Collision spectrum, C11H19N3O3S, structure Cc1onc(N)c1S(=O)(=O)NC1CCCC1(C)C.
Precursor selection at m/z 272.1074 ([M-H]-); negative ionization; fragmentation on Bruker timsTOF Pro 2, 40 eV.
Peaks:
63.961 / 42 O2S-
64.969 / 57 HO2S-
65.997 / 10 C3NO-
110.095 / 20
111.016 / 7
112.113 / 8 C7H14N-
137.108 / 55
140.048 / 3
140.055 / 17
158.065 / 50 C7H12NOS-
176.075 / 100 C7H14NO2S-
272.107 / 9 C11H18N3O3S-
Collision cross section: 159.2
